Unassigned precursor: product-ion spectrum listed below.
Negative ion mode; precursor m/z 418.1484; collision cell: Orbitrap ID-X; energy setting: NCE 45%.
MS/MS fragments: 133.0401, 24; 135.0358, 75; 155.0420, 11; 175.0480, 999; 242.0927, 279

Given [M-H]-, one obtains M = 418.1484 + 1.0073 = 419.1557 Da.
68 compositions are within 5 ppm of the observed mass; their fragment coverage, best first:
C16H27FN5O3PS +0.1 ppm, 100%
C15H23F2N7O3S +1.3 ppm, 100%
C20H20F3N5O2 -2.9 ppm, 100%
C15H21ClF3N9 -0.9 ppm, 98%
Tie-break: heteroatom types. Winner C20H20F3N5O2 (-2.9 ppm, RDBE 12); runner-up C15H23F2N7O3S needs more element kinds.
Fragment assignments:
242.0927 C13H12N3O2-, loss of C7H7F3N2
175.0480 C7H6F3N2-, loss of C13H13N3O2
135.0358 C7H4FN2-, loss of C13H15F2N3O2
The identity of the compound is CN(c1ncccc1C(F)(F)F)C1CCCN(C(=O)c2cc(-c3ccco3)[nH]n2)C1, formula C20H20F3N5O2.
Because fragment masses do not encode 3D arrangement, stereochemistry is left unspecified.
